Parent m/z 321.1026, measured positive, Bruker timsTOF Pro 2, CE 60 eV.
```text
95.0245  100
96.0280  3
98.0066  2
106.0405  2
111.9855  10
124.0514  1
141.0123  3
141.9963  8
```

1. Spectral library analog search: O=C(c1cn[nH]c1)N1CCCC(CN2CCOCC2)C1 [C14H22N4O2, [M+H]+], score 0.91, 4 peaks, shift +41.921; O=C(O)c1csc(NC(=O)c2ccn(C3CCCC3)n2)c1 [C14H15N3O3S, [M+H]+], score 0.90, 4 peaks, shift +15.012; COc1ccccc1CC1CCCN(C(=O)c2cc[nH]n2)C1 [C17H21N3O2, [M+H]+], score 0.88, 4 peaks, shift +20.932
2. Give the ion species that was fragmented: [M+H]+
3. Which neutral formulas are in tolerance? C7H22ClN6O2PS (+0.7 ppm), C14H16N4O3S (+3.2 ppm), C12H13FN8S (-4.6 ppm), C8H19Cl2FN6O2 (+7.1 ppm); 71 CHNOPSFCl formulas within 10 ppm
4. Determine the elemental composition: C14H16N4O3S
5. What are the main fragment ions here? 141.9963 C5H4NO2S+, 141.0123 C5H5N2OS+, 111.9855 C4H2NOS+, 95.0245 C4H3N2O+
6. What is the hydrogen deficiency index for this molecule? 9
7. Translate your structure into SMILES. O=C(O)c1csc(CNC(=O)c2ccnn2C2CCCC2)n1
